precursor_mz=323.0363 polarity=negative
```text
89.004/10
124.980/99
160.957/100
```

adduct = [M-H]-
candidate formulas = C15H14Cl2N2O2 (+1.1 ppm), C17H10FN2O2P (-8.7 ppm), C14H5FN6O3 (+8.8 ppm); 112 CHNOPSFCl formulas within 10 ppm
formula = C15H14Cl2N2O2
smiles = O=C(c1cc[nH]c1)N1CCC(Oc2ccc(Cl)c(Cl)c2)C1
name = 3-[3-(3,4-dichlorophenoxy)pyrrolidine-1-carbonyl]-1H-pyrrole
instrument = Bruker timsTOF Pro 2
collision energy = 60 eV
ccs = 179.7
